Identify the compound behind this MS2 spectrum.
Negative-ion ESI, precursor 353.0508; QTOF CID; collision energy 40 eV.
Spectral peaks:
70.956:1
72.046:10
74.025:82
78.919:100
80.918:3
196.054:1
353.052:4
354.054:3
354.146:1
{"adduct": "[M-H]-", "formula": "C15H19BrN2O3", "name": "2-{2-[2-(4-bromo-3-methylphenyl)pyrrolidin-1-yl]acetamido}acetic acid", "smiles": "Cc1cc(C2CCCN2CC(=O)NCC(=O)O)ccc1Br"}
